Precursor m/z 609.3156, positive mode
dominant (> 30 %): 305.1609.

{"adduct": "[2M+H]+", "formula": "C15H20N4O3", "rdbe": "8", "instrument": "Bruker timsTOF Pro 2", "collision_energy": "20 eV", "ccs": "255.8"}
